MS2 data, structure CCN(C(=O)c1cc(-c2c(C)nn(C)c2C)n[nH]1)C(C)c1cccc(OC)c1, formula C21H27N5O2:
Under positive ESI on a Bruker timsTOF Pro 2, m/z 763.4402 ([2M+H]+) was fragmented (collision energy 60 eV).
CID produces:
**large (above 30% of base peak)** 203.0941 [C10H11N4O+],248.1517 [C12H18N5O+]
**medium (5-30%)** 135.0814 [C9H11O+],221.1057,382.2233 [C21H28N5O2+]
**small (below 5%)** 230.1424
